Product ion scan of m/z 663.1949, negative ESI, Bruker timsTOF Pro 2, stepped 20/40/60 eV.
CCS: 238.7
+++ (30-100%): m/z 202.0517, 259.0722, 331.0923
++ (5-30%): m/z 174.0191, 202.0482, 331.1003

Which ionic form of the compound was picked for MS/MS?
[2M-H]-
Neutral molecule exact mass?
332.1008
Q: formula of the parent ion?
C32H31N4O12-
What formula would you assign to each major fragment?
331.0923 C16H15N2O6-; 259.0722 C13H11N2O4-; 202.0517 C11H8NO3-
Q: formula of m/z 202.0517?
C11H8NO3-
Formula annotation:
C16H16N2O6
What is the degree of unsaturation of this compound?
10
Structural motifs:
carboxylic acid, amide, benzene ring
Structure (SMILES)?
CN(CCC(=O)O)C(=O)c1ncoc1-c1ccc2c(c1)OCCO2
